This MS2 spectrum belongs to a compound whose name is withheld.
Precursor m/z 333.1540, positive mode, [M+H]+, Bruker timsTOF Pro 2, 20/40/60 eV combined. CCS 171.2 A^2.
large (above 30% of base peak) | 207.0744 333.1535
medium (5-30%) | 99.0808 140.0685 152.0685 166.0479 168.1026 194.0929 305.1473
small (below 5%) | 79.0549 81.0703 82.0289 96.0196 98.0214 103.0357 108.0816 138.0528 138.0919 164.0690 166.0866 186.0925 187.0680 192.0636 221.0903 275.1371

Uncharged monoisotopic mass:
332.1460
Which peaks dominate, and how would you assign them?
194.0929 C9H12N3O2+; 140.0685 C5H9F3N+; 99.0808 C6H11O+
Based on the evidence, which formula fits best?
C14H19F3N4O2
Degrees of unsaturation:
6
Structure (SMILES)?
O=C(c1cn(CC2(CC)COC2)nn1)N1CCCC1C(F)(F)F
